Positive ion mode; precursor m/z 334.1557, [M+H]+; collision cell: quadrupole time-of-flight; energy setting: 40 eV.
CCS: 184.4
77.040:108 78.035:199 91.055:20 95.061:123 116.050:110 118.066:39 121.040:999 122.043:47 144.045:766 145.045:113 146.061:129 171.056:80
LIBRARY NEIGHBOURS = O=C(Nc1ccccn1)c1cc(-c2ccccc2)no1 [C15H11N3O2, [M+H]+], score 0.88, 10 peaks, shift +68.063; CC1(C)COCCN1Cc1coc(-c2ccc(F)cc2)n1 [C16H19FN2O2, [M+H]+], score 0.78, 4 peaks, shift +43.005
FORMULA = C20H19N3O2
FRAGMENTS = 144.045 C9H6NO+; 121.040 C6H5N2O+; 78.035 C5H4N+
SMILES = C1CCCC1N(C(=O)c1cc(-c2ccccc2)no1)c1ccccn1
NAME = N-cyclopentyl-3-phenyl-N-(pyridin-2-yl)-1,2-oxazole-5-carboxamide
